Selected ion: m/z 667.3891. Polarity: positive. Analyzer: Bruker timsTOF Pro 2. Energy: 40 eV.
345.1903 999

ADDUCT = [2M+Na]+
FORMULA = C16H26N4O3
FRAGMENTS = 345.1903 C16H26N4NaO3+
